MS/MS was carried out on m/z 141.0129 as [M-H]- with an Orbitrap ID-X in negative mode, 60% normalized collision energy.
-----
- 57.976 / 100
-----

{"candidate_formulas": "C5H6N2OS (+0.7 ppm), C4H8ClFO2 (+3.5 ppm), C3H8FO3P (+4.7 ppm)", "formula": "C5H6N2OS", "class": "Pyrimidines and pyrimidine derivatives", "name": "methylthiouracil", "smiles": "Cc1cc(=O)nc(S)[nH]1"}
